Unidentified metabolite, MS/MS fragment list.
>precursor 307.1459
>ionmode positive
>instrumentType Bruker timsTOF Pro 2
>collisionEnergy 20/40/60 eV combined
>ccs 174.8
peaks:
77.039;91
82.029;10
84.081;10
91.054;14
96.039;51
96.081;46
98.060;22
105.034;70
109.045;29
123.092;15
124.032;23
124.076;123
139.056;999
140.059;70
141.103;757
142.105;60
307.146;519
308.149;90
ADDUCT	[M+H]+
FORMULA	C16H19FN2O3
SMILES	COc1ccc(CC(=O)N2CCCC3C(=O)NCC32)cc1F
